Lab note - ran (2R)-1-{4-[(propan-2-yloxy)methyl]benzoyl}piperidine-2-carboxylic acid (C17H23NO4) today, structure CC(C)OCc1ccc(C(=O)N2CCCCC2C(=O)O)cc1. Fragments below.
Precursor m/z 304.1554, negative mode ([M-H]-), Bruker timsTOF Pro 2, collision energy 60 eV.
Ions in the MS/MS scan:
30-100%:
108.046 [C6H6NO-] / 110.060 [C6H8NO-]
5-30%:
170.058 / 170.063 [C11H8NO-] / 198.095 [C13H12NO-]
